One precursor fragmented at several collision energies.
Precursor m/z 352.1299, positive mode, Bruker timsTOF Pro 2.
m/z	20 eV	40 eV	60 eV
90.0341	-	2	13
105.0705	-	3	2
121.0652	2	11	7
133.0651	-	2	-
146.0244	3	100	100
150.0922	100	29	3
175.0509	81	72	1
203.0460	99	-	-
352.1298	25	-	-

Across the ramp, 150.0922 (C9H12NO+) is the base peak at the low end and 146.0244 (C8H4NO2+) at the high end.
Adduct: [M+H]+
Fragments: 203.0460 C10H7N2O3+, 175.0509 C9H7N2O2+, 150.0922 C9H12NO+, 146.0244 C8H4NO2+, 121.0652 C8H9O+, 90.0341 C6H4N+
Formula: C19H17N3O4
Smiles: O=C(Cn1c(=O)[nH]c2ccccc2c1=O)N1CCc2ccc(O)cc2C1
